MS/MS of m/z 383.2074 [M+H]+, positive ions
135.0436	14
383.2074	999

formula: C21H26N4O3
groups: amide, methoxy, benzene ring, pyridine, piperidine
smiles: c1cc(N2CCC(CNC(=O)CNC(=O)c3cccc(OC)c3)CC2)ccn1
instrument: Orbitrap ID-X
collision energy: NCE 20%
